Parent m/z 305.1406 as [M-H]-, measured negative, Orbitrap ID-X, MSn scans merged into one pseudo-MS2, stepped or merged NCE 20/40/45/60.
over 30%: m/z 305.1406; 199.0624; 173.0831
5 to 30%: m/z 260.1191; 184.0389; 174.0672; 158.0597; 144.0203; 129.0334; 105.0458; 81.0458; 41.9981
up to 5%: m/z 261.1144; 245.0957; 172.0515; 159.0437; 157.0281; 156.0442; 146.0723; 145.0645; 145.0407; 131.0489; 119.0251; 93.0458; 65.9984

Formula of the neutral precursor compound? C18H18N4O
Structure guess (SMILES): c1(C(=O)Nc2ccc(-n3ccnc3C)nc2)cc(C)ccc1C
